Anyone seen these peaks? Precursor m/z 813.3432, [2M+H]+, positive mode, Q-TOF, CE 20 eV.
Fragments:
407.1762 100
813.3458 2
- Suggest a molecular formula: C19H26N4O4S
- how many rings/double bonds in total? 9
